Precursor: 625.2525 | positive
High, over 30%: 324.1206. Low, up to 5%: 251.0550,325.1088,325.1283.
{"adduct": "[2M+Na]+", "formula": "C17H19NO4", "instrument": "Bruker timsTOF Pro 2", "collision_energy": "40 eV", "ccs": "242.1"}
